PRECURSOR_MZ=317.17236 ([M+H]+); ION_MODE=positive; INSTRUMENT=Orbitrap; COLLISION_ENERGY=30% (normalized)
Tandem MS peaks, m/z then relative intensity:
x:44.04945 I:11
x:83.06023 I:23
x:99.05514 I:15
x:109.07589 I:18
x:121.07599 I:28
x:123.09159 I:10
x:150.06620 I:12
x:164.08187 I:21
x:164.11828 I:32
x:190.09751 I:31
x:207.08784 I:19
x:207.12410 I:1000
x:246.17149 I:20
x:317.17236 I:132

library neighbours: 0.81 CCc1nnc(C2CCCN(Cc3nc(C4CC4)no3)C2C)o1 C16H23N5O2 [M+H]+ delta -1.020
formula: C15H20N6O2
fragments: 207.12410 C10H15N4O+, 190.09751 C10H12N3O+, 164.11828 C9H14N3+
groups: amide, tertiary amine, pyrrolidine, imidazole
smiles: CN1CC(NC(=O)c2nc(C3CC3)no2)C(c2cncn2C)C1
name: 3-cyclopropyl-N-[(3S,4R)-1-methyl-4-(1-methyl-1H-imidazol-5-yl)pyrrolidin-3-yl]-1,2,4-oxadiazole-5-carboxamide
